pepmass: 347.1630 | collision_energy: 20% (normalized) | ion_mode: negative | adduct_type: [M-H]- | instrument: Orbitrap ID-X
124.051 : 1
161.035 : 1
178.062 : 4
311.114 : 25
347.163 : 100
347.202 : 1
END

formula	C16H21FN6O2
smiles	CC(C)c1nc(N2CCN(C(=O)c3cn(C)cn3)CC2)[nH]c(=O)c1F
